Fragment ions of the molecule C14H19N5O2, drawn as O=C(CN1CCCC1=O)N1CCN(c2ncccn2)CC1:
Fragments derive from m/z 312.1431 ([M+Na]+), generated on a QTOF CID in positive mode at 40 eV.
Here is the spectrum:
  (80.050,21)
  (82.064,37)
  (107.052,41)
  (109.040,999)
  (120.070,37)
  (121.072,26)
  (123.089,75)
  (133.095,36)
  (143.035,31)
  (159.077,28)
  (160.075,221)
  (171.029,37)
  (185.069,51)
  (186.051,74)
  (186.062,41)
  (186.065,38)
  (235.116,58)
  (238.131,41)
  (312.142,35)
